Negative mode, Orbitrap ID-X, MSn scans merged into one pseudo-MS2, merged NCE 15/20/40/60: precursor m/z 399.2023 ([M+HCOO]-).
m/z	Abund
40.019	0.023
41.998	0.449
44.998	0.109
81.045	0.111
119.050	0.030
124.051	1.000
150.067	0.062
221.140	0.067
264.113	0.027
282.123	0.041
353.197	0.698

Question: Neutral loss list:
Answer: CH2O2 (formic acid from the adduct) to 353.197
Question: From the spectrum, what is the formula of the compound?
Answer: C20H26N4O2
Question: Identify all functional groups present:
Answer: amide; alcohol; tertiary amine; benzene ring; piperidine; pyrrolidine; pyrazole
Question: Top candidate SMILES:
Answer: Cc1cc(C(=O)N2CCC(O)(c3ccccc3)C(N3CCCC3)C2)n[nH]1
Question: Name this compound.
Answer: 1-(3-METHYL-1H-PYRAZOLE-5-CARBONYL)-4-PHENYL-3-(PYRROLIDIN-1-YL)PIPERIDIN-4-OL
